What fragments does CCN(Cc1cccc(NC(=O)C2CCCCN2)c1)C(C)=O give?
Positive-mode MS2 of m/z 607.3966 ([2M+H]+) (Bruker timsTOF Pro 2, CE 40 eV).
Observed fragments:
m/z (Th), Intensity
304.2022, 100
84.0808, 60
217.1341, 4
193.1324, 4
